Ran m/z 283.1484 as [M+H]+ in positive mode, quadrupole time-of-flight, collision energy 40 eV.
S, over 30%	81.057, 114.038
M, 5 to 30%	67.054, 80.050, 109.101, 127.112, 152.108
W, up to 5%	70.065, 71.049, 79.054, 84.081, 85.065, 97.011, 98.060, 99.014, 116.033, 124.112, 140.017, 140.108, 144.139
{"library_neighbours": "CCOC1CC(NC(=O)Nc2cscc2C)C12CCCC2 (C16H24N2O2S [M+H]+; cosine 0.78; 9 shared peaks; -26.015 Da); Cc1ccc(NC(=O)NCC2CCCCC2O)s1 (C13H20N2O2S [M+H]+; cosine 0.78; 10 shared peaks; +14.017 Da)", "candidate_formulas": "C19H19FO (-3.1 ppm), C14H22N2O2S (+3.3 ppm), C10H22N2O7 (-5.6 ppm), C9H23ClN6S (+6.3 ppm), C16H20F2O2 (-7.1 ppm); 22 CHNOPSFCl formulas within 10 ppm", "formula": "C14H22N2O2S", "smiles": "Cc1cscc1NC(=O)NCCCC1CCCCO1", "name": "3-(4-methylthiophen-3-yl)-1-[3-(oxan-2-yl)propyl]urea"}
